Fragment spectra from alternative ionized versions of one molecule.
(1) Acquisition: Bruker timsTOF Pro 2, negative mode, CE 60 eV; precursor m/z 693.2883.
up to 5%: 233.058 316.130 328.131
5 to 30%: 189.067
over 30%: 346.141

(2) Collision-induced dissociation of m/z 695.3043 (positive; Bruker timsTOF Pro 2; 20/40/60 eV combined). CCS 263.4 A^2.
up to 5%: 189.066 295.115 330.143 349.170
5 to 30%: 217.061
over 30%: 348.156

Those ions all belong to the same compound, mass 347.1478 from 693.2883 as [2M-H]-, 347.1485 from 695.3043 as [2M+H]+.
Predicted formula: C17H21N3O5. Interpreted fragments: from the [2M+H]+ precursor, 348.156 C17H22N3O5+, 217.061 C11H9N2O3+, 189.066 C10H9N2O2+. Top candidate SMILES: CCn1c(=O)[nH]c2cc(C(=O)N3CC(C)OC(CO)C3)ccc2c1=O.
